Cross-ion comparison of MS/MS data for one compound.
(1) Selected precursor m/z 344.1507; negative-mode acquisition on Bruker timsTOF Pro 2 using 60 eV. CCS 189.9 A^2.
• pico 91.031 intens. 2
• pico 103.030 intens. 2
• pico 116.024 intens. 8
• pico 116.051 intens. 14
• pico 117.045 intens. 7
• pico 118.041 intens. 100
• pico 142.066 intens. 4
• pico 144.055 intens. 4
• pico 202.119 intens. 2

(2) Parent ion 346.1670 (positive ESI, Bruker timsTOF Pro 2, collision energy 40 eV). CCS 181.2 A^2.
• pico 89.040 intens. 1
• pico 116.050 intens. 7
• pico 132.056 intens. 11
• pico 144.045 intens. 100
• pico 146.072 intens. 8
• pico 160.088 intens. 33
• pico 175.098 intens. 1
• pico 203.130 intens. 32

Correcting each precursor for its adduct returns 345.1580 from 344.1507 as [M-H]-; 345.1597 from 346.1670 as [M+H]+.
formula	C20H19N5O
fragments	from the [M-H]- precursor, 142.066 C10H8N-, 118.041 C6H4N3-, 117.045 C7H5N2-, 116.051 C8H6N-, 116.024 C6H2N3-
smiles	N#Cc1cccnc1N1CCCN(C(=O)c2c[nH]c3ccccc23)CC1
